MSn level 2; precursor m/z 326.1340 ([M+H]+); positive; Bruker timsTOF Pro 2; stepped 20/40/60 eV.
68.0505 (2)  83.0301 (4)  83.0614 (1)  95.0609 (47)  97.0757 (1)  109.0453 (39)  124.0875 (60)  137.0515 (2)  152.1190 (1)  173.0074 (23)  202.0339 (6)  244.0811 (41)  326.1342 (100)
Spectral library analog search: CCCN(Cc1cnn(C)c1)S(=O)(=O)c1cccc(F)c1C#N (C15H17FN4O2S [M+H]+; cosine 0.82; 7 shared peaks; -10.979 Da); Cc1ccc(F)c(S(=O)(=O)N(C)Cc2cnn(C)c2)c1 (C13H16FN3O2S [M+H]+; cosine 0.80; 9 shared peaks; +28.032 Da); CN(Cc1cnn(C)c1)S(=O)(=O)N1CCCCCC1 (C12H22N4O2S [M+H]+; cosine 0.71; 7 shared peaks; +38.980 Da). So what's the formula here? C15H20FN3O2S. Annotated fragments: 244.0811 C11H15FNO2S+; 109.0453 C7H6F+; 95.0609 C5H7N2+. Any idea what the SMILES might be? CCCN(Cc1cnn(C)c1)S(=O)(=O)c1cc(C)cc(F)c1.
